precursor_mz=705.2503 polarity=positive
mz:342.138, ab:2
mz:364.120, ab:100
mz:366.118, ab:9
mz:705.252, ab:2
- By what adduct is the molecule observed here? [2M+Na]+
- Theoretical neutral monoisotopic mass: 341.1297
- What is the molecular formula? C16H23NO5S
- What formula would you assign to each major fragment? 364.120 C16H23NNaO5S+
- MS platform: Bruker timsTOF Pro 2
- CE: 20/40/60 eV combined
- CCS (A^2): 267.6
